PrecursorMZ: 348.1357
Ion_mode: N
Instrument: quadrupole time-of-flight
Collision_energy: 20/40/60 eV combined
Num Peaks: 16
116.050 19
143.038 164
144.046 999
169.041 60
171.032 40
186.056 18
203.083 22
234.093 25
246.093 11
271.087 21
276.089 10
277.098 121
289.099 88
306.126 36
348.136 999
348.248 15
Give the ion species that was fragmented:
[M-H]-
Mass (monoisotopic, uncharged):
349.1426
Parent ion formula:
C20H18N3O3-
Assigned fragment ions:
306.126 C18H16N3O2-, 289.099 C18H13N2O2-, 277.098 C17H13N2O2-, 171.032 C10H5NO2-, 169.041 C10H5N2O-, 144.046 C9H6NO-, 143.038 C9H5NO-
Annotation, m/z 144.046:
C9H6NO-
Which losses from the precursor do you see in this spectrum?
C2H2O (ketene) to 306.126
Assigned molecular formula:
C20H19N3O3
rdbe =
13
Which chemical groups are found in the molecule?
amide, benzene ring, pyridine
What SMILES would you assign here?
c1ccc2c(C(=O)NC(CNC(C)=O)c3ccccc3)c[nH]c(=O)c2c1
Molecule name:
N-{2-[(1-oxo-1,2-dihydroisoquinolin-4-yl)formamido]-2-phenylethyl}acetamide
